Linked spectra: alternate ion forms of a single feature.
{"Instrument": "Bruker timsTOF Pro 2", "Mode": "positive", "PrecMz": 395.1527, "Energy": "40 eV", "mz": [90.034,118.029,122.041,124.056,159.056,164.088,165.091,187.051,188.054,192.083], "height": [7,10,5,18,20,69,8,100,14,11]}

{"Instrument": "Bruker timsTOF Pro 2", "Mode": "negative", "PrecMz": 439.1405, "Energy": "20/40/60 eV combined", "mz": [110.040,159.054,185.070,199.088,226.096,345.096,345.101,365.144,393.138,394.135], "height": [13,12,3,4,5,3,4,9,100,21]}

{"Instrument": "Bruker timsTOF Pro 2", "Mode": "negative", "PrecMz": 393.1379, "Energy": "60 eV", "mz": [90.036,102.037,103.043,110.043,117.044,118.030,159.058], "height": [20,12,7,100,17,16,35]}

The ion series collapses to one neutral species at 394.1454 from 395.1527 as [M+H]+, 394.1423 from 439.1405 as [M+HCOO]-, 394.1452 from 393.1379 as [M-H]-.
Question: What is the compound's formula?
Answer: C21H19FN4O3
Question: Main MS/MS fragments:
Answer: from the [M+H]+ precursor, 192.083 C11H11FNO+; 164.088 C10H11FN+; 159.056 C9H7N2O+; 124.056 C7H7FN+; 90.034 C6H4N+
Question: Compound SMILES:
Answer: Cc1nnc(-c2cccc(C(=O)NC3CCCN(c4ccccc4F)C3=O)c2)o1
